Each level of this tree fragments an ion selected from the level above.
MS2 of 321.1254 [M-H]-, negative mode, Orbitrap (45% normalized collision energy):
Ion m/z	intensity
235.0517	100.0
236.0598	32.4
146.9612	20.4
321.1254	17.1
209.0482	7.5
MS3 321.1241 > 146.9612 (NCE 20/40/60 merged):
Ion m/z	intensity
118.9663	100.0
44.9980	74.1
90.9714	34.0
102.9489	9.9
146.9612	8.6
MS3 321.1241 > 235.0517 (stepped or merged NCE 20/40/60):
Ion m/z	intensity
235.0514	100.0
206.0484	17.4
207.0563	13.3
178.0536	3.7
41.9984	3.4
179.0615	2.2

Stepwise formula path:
C19H17N2O3- -(C5H10O)-> C14H7N2O2-
formula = C19H18N2O3
smiles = N#Cc1ccccc1NC(=O)c1ccc(OCC2CCCO2)cc1
